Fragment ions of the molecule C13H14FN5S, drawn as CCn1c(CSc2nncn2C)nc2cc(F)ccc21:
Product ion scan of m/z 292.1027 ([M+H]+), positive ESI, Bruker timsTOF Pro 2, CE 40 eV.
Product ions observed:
strong (>30%): 177.083 [C10H10FN2+]
medium (5-30%): 109.045 [C7H6F+] 110.041 136.056 137.053 149.052 [C8H6FN2+] 209.055 [C10H10FN2S+]
weak (<5%): 122.041 151.067 [C8H8FN2+] 162.059 [C9H7FN2+] 175.067 [C10H8FN2+] 176.075 [C10H9FN2+] 181.023 [C8H6FN2S+]
CCS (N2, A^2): 162.2
